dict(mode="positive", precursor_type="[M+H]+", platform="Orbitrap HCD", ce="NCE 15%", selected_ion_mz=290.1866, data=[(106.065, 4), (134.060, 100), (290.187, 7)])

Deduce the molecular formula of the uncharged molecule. C16H23N3O2
Annotated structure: CC(=O)N1CCC(CNC(=O)c2cc[nH]c2C2CC2)CC1
